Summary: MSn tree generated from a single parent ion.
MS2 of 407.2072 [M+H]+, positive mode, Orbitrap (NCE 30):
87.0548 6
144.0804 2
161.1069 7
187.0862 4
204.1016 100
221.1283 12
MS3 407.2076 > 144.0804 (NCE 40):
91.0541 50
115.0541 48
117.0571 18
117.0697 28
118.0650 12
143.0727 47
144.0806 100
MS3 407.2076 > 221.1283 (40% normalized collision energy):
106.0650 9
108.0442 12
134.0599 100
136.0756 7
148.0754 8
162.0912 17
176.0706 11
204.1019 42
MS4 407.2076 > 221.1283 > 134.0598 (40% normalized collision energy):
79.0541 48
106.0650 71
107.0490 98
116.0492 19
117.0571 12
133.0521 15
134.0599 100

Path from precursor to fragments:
C23H27N4O3+ -(C13H17N3O3)-> C10H10N+
C23H27N4O3+ -(C11H10N2O)-> C12H17N2O2+ -(C4H9NO)-> C8H8NO+
Formula	C23H26N4O3
Smiles	CCOc1ccc(N2CC(NC(=O)NCCn3ccc4ccccc43)CC2=O)cc1
